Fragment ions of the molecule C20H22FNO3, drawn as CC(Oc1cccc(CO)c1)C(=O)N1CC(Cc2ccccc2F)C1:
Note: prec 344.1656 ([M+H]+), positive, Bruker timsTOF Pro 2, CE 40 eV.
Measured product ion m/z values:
109.045:100 C7H6F+
91.055:69
135.081:68 C9H11O+
149.076:65 C10H10F+
164.087:63 C10H11FN+
107.050:47 C7H7O+
192.119:43 C12H15FN+
107.086:42 C8H11+
105.070:40 C8H9+
133.066:37
121.066:36
79.055:36 C6H7+
